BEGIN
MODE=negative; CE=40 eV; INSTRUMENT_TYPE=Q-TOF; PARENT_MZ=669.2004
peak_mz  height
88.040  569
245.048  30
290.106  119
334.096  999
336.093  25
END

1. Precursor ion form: [2M-H]-
2. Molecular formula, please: C16H18ClN3O3
3. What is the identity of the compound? 2-{2-[1-(4-chlorophenyl)-3,5-dimethyl-1H-pyrazol-4-yl]-N-methylacetamido}acetic acid
4. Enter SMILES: Clc1ccc(-n2nc(C)c(CC(=O)N(C)CC(=O)O)c2C)cc1
